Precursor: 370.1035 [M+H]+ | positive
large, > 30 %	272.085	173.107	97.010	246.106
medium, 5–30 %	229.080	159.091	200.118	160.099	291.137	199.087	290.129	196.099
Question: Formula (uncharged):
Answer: C19H19N3OS2
Question: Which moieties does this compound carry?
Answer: amide, thioether, benzene ring, thiophene, pyrazole
Question: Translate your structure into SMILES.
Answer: n1(-c2cccc(C)c2C)nc2c(c1NC(=O)Cc1cccs1)CSC2
Question: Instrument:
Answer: Orbitrap ID-X
Question: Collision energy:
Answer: NCE 45
